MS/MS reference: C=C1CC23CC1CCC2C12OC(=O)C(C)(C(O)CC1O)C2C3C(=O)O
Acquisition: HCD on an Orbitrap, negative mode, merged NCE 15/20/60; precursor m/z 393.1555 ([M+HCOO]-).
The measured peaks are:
strong, >30%: 347.147 [C19H23O6-]
medium, 5-30%: 58.006 [C2H2O2-],199.149 [C15H19-],259.169 [C17H23O2-],303.158 [C18H23O4-]
weak, <5%: 59.014 [C2H3O2-],239.143 [C17H19O-],257.153 [C17H21O2-]
